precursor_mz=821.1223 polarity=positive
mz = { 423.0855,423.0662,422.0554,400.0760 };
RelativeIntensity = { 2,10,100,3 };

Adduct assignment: [2M+Na]+
Calc. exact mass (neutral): 399.0656
Give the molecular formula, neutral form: C16H18ClN3O5S
Instrument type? Bruker timsTOF Pro 2
Collision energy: 20 eV
Collision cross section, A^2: 282.8
